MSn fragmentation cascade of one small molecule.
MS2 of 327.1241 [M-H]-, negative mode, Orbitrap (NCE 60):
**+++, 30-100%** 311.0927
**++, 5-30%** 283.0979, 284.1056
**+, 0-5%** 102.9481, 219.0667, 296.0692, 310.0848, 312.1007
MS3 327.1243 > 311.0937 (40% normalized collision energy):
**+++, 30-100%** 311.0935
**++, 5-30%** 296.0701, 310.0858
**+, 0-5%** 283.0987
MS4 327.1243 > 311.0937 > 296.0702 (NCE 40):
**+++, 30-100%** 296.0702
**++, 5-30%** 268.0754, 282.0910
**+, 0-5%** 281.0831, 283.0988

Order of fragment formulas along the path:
C20H15N4O- -(CH4)-> C19H11N4O- -(CH3)-> C18H8N4O-
formula: C20H16N4O
smiles: COc1cccc(Nc2cc(C)c(C#N)c3nc4ccccc4n23)c1
